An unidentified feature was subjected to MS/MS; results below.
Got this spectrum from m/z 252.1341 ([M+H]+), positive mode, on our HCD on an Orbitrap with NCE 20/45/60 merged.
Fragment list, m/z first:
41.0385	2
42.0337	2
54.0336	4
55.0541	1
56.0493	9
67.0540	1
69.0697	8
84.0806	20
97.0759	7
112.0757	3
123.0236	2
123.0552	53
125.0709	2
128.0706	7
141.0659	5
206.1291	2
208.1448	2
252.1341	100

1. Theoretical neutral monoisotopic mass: 251.1270
2. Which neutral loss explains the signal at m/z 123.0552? C6H11NO2
3. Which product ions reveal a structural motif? 84.0806 = tetrahydropyridinium (piperidine type)
4. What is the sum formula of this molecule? C12H17N3O3
5. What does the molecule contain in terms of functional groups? carboxylic acid, amide, piperidine, pyrazole
6. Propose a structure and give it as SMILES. Cc1cc(C(=O)N2CCCCC2C(=O)O)n(C)n1
